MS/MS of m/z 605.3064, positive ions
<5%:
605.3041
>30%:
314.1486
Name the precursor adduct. [2M+Na]+. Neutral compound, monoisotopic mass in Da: 291.1583. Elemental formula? C15H21N3O3. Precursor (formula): C30H42N6NaO6+. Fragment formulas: 314.1486 C15H21N3NaO3+. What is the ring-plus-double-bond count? 7. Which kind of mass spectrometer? Bruker timsTOF Pro 2. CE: 20 eV. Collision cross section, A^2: 294.7.
